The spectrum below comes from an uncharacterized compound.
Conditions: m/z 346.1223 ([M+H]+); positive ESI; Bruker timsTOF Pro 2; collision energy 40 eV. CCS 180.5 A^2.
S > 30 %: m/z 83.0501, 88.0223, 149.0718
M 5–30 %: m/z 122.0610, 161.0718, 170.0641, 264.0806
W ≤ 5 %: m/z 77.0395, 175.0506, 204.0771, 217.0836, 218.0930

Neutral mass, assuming [M+H]+: 346.1223 - 1.0073 = 345.1150 Da.
Against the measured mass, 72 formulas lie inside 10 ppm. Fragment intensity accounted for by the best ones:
C17H19N3O3S +0.9 ppm, 100%
C14H20FN3O4S -2.4 ppm, 100%
C15H24NO4PS -3.9 ppm, 100%
C11H20N7O2PS +3.9 ppm, 100%
Coverage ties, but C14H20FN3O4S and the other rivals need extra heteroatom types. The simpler C17H19N3O3S is right (+0.9 ppm; RDBE 10).
Given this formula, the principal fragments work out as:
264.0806 C12H14N3O2S+, loss of C5H6O
218.0930 C11H12N3O2+, loss of C6H8OS
175.0506 C9H7N2O2+, loss of C8H13NOS
170.0641 C8H12NOS+, loss of C9H8N2O2
161.0718 C9H9N2O+, loss of C8H11NO2S
149.0718 C8H9N2O+, loss of C9H11NO2S
122.0610 C7H8NO+, loss of C10H12N2O2S
88.0223 C3H6NS+, loss of C14H14N2O3
83.0501 C5H7O+, loss of C12H13N3O2S
For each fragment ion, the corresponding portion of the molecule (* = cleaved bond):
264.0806 *N1CSCC1c1nc(-c2ccc(OC)cc2)no1
175.0506 *c1nc(-c2ccc(OC)cc2)no1
170.0641 *C1CSCN1C(=O)C1CCC1
88.0223 *C1CSCN1*
Best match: 5-(3-cyclobutanecarbonyl-1,3-thiazolidin-4-yl)-3-(4-methoxyphenyl)-1,2,4-oxadiazole (C17H19N3O3S), SMILES c1(C2CSCN2C(=O)C2CCC2)nc(-c2ccc(OC)cc2)no1
